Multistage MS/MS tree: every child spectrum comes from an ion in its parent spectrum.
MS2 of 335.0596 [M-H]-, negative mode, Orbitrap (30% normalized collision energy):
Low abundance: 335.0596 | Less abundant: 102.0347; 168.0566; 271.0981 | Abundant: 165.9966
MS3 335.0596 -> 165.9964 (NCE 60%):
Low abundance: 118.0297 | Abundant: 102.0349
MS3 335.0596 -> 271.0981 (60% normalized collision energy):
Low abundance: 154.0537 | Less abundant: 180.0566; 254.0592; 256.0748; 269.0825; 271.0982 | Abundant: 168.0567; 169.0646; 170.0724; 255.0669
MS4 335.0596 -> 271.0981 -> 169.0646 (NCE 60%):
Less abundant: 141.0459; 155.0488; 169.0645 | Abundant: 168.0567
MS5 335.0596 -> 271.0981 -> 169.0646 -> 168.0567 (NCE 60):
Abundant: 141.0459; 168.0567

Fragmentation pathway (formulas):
C17H11N4O2S- -(C10H7N3)-> C7H4NO2S-
1. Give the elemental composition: C17H12N4O2S
2. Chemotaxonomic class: Benzenoids > Benzene and substituted derivatives > Sulfanilides
3. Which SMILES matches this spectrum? Cc1ccc(NS(=O)(=O)c2cccc(C#N)c2)c2[nH]cc(C#N)c12
